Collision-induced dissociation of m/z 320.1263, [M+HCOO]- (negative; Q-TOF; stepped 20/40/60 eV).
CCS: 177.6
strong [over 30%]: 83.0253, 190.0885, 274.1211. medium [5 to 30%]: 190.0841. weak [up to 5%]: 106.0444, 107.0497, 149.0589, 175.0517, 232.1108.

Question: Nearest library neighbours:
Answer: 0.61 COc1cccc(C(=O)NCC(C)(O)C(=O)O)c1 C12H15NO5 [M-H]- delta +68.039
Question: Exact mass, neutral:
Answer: 275.1270
Question: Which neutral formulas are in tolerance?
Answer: C14H17N3O3 (+4.0 ppm), C8H19F2N3O5 (-4.3 ppm), C12H14FN7 (-5.0 ppm); 17 CHNOPSFCl formulas within 10 ppm
Question: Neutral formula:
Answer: C14H17N3O3
Question: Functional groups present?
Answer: amide; phenol; benzene ring
Question: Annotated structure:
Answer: Cc1nc(C(C)(C)NC(=O)c2ccc(C)c(O)c2)no1
